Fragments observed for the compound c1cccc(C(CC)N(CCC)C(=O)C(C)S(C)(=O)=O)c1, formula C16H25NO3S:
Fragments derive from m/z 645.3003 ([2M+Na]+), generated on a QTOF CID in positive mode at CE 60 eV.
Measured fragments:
Large | 334.1453 [C16H25NNaO3S+]
Small | 240.1348 [C14H19NNaO+]
Collision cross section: 250.4
